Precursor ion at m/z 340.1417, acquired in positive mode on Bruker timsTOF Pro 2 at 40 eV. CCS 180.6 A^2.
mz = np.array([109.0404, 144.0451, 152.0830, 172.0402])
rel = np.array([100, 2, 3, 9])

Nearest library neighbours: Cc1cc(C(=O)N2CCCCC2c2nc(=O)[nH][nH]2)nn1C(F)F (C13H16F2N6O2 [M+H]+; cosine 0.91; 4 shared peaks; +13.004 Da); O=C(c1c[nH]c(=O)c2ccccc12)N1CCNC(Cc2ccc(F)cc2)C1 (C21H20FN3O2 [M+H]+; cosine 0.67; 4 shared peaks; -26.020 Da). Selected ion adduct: [M+H]+. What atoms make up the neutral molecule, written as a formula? C17H17N5O3. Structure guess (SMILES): Cn1cc(C(=O)N2CCNC(=O)C2Cc2nc3ccccc3o2)cn1.
